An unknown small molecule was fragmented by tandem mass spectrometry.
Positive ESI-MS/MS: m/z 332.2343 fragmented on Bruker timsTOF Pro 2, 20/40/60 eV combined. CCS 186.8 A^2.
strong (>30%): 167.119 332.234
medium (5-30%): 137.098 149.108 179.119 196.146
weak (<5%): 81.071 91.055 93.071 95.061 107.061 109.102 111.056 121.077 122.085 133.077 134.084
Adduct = [M+H]+
Formula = C19H29N3O2
Smiles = CC1CCC(=CC(=O)NCC2CCCOC2c2nccn2C)CC1
